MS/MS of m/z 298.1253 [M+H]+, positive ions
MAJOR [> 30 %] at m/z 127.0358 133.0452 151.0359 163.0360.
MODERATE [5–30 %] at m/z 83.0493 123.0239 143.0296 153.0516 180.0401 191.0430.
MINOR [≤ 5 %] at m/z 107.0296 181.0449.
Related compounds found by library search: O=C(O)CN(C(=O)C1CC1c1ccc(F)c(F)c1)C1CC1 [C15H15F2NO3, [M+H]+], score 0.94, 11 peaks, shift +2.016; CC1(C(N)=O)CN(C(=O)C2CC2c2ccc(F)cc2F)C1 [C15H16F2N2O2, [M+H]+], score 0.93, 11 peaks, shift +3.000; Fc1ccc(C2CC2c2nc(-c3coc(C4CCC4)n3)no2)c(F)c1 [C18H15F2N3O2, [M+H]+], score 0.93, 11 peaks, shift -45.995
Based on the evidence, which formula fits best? C15H17F2NO3
Write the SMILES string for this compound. c1(F)ccc(C2CC2C(=O)NCC2(O)CCOC2)cc1F
Any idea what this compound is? 2-(3,4-difluorophenyl)-N-[(3-hydroxyoxolan-3-yl)methyl]cyclopropane-1-carboxamide
Which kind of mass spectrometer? Bruker timsTOF Pro 2
Energy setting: 60 eV
CCS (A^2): 171.6
